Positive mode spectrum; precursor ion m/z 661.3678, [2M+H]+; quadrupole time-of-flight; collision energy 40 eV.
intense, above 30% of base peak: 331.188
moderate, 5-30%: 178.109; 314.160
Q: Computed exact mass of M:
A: 330.1804
Q: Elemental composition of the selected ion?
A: C32H45N12O4+
Q: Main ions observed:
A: 331.188 C16H23N6O2+, 314.160 C16H20N5O2+, 178.109 C8H12N5+
Q: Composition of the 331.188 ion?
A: C16H23N6O2+
Q: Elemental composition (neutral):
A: C16H22N6O2
Q: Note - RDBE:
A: 9
Q: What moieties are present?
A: amide; lactam; pyrazole
Q: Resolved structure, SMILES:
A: CCC1CC(C(=O)Nc2cn(C)nc2-c2cnn(C)c2)CC(=O)N1
